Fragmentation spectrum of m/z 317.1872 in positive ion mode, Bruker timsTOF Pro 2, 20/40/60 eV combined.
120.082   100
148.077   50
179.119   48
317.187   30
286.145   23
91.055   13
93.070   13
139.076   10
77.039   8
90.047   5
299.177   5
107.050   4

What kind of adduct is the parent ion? [M+H]+
Which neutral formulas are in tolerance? C10H26ClFN6O2 (+3.0 ppm), C18H24N2O3 (+3.9 ppm), C16H26F2N2S (+4.6 ppm), C13H25ClN6O (+6.6 ppm); 26 CHNOPSFCl formulas within 10 ppm
Determine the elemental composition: C18H24N2O3
Which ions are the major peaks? 179.119 C10H15N2O+; 148.077 C9H10NO+; 120.082 C8H10N+
What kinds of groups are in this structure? amide; benzene ring
Any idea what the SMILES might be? CNC(=O)c1ccc(CN(C)C(=O)C2CC23CCOCC3)cc1
